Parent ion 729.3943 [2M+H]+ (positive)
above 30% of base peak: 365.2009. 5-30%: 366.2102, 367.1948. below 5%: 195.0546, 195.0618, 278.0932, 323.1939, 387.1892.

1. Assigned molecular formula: C18H28N4O2S
2. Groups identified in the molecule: amide; lactam; secondary amine; thiazole
3. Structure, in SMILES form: CC(=O)N(c1nc(CNC2CCC(=O)NC2C(C)(C)C)cs1)C1CC1
4. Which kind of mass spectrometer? Bruker timsTOF Pro 2
5. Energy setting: 40 eV
6. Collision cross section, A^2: 259.0
